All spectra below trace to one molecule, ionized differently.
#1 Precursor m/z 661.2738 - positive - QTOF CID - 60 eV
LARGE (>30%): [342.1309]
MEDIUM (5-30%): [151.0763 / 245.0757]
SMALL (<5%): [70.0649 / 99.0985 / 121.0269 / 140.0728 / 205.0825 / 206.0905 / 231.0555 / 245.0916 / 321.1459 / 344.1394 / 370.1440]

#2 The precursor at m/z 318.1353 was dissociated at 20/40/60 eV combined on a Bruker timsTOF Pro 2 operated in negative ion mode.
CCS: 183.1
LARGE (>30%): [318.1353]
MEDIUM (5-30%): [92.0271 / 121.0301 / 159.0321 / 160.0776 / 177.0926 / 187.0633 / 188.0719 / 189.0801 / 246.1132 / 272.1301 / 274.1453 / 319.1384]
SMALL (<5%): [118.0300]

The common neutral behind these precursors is 319.1423 from 661.2738 as [2M+Na]+; 319.1426 from 318.1353 as [M-H]-.
{"formula": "C17H21NO5", "fragments": "from the [2M+Na]+ precursor, 342.1309 C17H21NNaO5+, 151.0763 C9H11O2+, 121.0269 C5H6NaO2+, 70.0649 C4H8N+", "smiles": "O=C(O)C1CCCN1C(=O)c1ccc(OCC2CCCO2)cc1"}
